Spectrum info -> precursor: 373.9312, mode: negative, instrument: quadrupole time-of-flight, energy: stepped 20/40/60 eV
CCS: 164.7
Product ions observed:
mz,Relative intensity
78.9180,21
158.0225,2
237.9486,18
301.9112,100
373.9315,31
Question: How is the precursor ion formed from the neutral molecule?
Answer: [M-H]-
Question: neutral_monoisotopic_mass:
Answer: 374.9388
Question: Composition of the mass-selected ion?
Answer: C10H8BrF3NO4S-
Question: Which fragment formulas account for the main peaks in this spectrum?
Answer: 301.9112 C7H4BrF3NO2S-; 78.9180 Br-
Question: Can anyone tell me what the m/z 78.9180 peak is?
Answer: Br-
Question: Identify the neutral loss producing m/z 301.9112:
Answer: C3H4O2
Question: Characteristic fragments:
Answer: 78.9180 = bromide
Question: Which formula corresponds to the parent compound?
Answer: C10H9BrF3NO4S
Question: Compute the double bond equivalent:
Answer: 5
Question: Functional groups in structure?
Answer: carboxylic acid; sulfonamide; benzene ring; trifluoromethyl; aryl bromide
Question: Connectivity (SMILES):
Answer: c1(S(=O)(=O)NCCC(=O)O)cc(Br)cc(C(F)(F)F)c1
Question: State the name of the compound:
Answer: 3-[3-bromo-5-(trifluoromethyl)benzenesulfonamido]propanoic acid
